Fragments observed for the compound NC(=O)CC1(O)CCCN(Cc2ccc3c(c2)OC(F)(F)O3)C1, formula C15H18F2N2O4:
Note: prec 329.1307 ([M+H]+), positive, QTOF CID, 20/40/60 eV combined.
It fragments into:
77.039 (17, C6H5+), 96.081 (2, C6H10N+), 105.034 (22, C7H5O+), 171.026 (100, C8H5F2O2+), 266.099 (3, C14H14F2NO2+), 311.120 (18, C15H17F2N2O3+), 329.131 (59, C15H19F2N2O4+)
